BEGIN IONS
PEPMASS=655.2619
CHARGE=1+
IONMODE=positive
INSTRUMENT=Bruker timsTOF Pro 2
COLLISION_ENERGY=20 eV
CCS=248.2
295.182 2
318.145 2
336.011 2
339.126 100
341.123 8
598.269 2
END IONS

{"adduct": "[2M+Na]+", "formula": "C16H20N4OS", "precursor_ion": "C32H40N8NaO2S2+", "fragments": "339.126 C16H20N4NaOS+"}
